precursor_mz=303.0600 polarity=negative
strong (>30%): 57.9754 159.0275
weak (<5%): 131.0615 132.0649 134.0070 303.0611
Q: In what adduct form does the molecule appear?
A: [M-H]-
Q: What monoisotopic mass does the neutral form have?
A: 304.0670
Q: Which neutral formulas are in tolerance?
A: C18H12N2OS (+0.8 ppm), C13H15F2O4P (-1.1 ppm), C8H10F2N8OS (+2.1 ppm), C7H15ClF2N6OS (-3.9 ppm), C8H18FN2O5PS (+4.8 ppm); 33 CHNOPSFCl formulas within 5 ppm
Q: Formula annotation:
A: C18H12N2OS
Q: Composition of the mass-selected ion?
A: C18H11N2OS-
Q: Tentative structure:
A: c1ccc2c(=O)n(-c3cccc4ccccc34)c(S)nc2c1
Q: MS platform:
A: Orbitrap ID-X
Q: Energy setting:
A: NCE 45
